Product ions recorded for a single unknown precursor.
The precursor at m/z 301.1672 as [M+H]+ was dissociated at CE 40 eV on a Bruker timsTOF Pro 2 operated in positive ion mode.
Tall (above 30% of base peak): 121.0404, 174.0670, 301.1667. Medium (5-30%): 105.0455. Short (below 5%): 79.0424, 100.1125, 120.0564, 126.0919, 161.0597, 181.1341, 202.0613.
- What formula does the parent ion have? C16H21N4O2+
- What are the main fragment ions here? 174.0670 C9H8N3O+
- Precursor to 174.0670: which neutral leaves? C7H13NO
- Which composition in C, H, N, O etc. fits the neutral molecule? C16H20N4O2
- Write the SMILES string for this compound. CC1CCCN(C(=O)CCc2nc(-c3ccncc3)no2)C1
- Proposed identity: 1-(3-methylpiperidin-1-yl)-3-[3-(pyridin-4-yl)-1,2,4-oxadiazol-5-yl]propan-1-one
